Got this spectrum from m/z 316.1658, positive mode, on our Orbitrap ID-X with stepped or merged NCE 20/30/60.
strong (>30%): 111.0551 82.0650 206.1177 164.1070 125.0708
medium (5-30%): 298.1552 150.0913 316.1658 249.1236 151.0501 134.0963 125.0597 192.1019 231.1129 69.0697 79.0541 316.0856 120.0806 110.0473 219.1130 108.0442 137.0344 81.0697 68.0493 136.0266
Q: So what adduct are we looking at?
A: [M+H]+
Q: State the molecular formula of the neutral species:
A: C17H21N3O3
Q: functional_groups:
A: amide, methoxy, pyridine
Q: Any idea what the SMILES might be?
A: COc1ncccc1NC(=O)CC1(n2cccc2)CCOCC1
Q: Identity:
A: EiM08-38832
